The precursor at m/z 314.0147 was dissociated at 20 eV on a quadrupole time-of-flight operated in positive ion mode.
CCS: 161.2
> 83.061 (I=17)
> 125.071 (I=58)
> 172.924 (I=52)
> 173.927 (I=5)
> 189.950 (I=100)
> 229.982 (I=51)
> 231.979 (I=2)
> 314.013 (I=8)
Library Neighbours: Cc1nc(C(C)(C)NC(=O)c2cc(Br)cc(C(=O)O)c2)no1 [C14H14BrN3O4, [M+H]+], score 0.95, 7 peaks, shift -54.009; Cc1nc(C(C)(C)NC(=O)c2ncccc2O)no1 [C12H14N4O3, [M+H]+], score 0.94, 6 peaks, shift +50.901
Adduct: [M+H]+
Formula: C11H12BrN3O3
Fragments: 189.950 C5H5BrNO2+, 172.924 C5H2BrO2+, 125.071 C6H9N2O+
Smiles: Cc1nc(C(C)(C)NC(=O)c2ccc(Br)o2)no1
